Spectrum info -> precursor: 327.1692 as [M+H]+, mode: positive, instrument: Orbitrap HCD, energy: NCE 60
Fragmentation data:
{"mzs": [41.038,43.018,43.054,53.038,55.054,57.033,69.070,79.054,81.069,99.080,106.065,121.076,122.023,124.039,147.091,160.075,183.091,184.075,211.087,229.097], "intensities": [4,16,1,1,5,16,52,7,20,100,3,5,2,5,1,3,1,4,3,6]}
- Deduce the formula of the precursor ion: C19H23N2O3+
- Fragmentation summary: 99.080 C6H11O+; 81.069 C6H9+; 69.070 C5H9+; 57.033 C3H5O+; 43.018 C2H3O+
- Calculated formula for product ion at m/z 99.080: C6H11O+
- Based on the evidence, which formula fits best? C19H22N2O3
- How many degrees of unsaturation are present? 10
- Tentative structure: CN(C(=O)c1ccc(OCC2CCOCC2)nc1)c1ccccc1
